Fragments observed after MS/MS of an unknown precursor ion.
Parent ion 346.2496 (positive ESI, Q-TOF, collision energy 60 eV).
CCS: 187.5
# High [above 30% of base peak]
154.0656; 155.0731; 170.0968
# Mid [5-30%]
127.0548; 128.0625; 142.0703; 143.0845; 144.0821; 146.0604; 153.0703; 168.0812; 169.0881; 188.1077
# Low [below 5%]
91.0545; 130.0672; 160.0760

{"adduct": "[M+H]+", "formula": "C20H31N3O2", "smiles": "N1(c2ccc(C)cc2C(=O)NCCN2CCOCC2(C)C)CCCC1"}
